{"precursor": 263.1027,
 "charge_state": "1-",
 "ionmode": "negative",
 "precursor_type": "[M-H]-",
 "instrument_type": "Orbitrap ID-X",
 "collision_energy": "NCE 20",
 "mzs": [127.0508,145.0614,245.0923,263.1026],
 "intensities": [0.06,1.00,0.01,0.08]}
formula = C13H16N2O4
fragments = 145.0614 C5H9N2O3-; 127.0508 C5H7N2O2-
rdbe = 7
np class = Amino acids and Peptides / Small peptides / Dipeptides
smiles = NC(=O)CCC(NC(=O)Cc1ccccc1)C(=O)O
name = Phenylacetylglutamine
reported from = Homo sapiens
